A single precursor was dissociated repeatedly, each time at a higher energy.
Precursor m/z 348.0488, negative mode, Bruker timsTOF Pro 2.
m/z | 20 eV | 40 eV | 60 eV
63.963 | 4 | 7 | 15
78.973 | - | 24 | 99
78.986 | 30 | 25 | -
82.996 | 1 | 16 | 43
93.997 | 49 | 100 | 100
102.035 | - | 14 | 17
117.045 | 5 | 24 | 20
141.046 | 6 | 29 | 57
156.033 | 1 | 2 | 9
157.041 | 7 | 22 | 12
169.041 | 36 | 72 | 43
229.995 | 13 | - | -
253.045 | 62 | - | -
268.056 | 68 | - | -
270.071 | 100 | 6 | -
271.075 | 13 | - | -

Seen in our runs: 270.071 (C14H12N3OS-) tops the low-energy scan, 93.997 (CH4NO2S-) tops the high-energy scan.
ADDUCT: [M-H]-
FRAGMENTS: 270.071 C14H12N3OS-, 268.056 C14H10N3OS-, 253.045 C14H9N2OS-, 229.995 C8H8NO3S2-, 169.041 C10H5N2O-, 157.041 C9H5N2O-, 141.046 C9H5N2-, 117.045 C7H5N2-
FORMULA: C15H15N3O3S2
NAME: 2-[N-(3-cyanophenyl)methanesulfonamido]-N-[(thiophen-2-yl)methyl]acetamide
SMILES: CS(=O)(=O)N(CC(=O)NCc1cccs1)c1cccc(C#N)c1
